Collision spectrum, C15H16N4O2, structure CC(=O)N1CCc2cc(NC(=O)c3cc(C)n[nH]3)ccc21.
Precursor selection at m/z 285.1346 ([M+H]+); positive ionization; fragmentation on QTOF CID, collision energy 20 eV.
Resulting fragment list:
109.041:100[C5H5N2O+] 176.095:3[C10H12N2O+] 177.103:84[C10H13N2O+] 243.125:30[C13H15N4O+] 267.124:12[C15H15N4O+] 285.136:49[C15H17N4O2+]
Ion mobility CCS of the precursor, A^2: 170.7
